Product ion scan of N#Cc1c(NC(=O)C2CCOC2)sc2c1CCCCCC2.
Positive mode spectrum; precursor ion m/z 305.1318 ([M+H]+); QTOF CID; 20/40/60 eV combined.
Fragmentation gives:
| m/z | rel. int. | ion |
|---|---|---|
| 99.044 | 100 | C5H7O2+ |
| 207.095 | 72 | C11H15N2S+ |
| 305.132 | 21 | C16H21N2O2S+ |
| 71.049 | 20 | C4H7O+ |
| 287.121 | 20 | C16H19N2OS+ |
| 257.111 | 15 | C15H17N2S+ |
| 219.096 | 7 | C12H15N2S+ |
| 69.034 | 6 | C4H5O+ |
| 137.017 | 5 | C6H5N2S+ |
| 187.032 | 3 | C10H7N2S+ |
| 217.079 | 2 | C12H13N2S+ |
| 91.055 | 2 |  |
| 151.033 | 2 | C7H7N2S+ |
| 157.078 | 2 |  |
| 129.071 | 2 |  |
Ion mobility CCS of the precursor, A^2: 174.4
